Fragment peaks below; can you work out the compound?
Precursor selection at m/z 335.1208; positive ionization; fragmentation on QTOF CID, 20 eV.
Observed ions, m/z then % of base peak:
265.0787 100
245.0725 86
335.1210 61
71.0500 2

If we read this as [M+H]+, the neutral should be 335.1208 - 1.0073 = 334.1135 Da.
Taking C17H16F2N2O3 from the 75 candidates at 10 ppm (+1.9 ppm error, RDBE 10).
Peak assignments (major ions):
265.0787 C13H11F2N2O2+, loss of C4H6O
245.0725 C13H10FN2O2+, loss of C4H7FO
The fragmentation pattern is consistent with O=C(Nc1cccc(C(F)F)c1)c1ccnc(OC2CCOC2)c1, formula C17H16F2N2O3.
